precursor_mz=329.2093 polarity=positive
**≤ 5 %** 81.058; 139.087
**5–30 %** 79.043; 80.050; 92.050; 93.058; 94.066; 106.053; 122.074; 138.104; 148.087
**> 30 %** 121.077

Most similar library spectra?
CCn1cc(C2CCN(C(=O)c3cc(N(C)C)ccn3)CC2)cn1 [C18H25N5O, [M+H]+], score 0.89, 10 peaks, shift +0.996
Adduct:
[M+H]+
Suggest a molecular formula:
C17H24N6O
Putative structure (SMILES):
CC(C)c1nnc2n1CCN(C(=O)c1cc(N(C)C)ccn1)C2C
Which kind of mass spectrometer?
Bruker timsTOF Pro 2
Collision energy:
60 eV
Collision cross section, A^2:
185.3
